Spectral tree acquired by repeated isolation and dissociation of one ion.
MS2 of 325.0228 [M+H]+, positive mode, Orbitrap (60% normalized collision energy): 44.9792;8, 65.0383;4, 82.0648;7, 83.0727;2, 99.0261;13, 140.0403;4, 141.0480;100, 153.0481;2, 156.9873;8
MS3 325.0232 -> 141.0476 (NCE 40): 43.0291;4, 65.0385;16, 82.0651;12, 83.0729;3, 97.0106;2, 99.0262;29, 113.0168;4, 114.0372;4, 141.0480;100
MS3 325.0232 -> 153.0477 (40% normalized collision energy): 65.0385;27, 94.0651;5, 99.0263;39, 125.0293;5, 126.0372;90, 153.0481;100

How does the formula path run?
C14H14ClN2OS2+ -(C8H5ClOS)-> C6H9N2S+
C14H14ClN2OS2+ -(C7H5ClOS)-> C7H9N2S+
{"formula": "C14H13ClN2OS2", "smiles": "O=C(CSc1ccc(Cl)cc1)Nc1nc2c(s1)CCC2"}
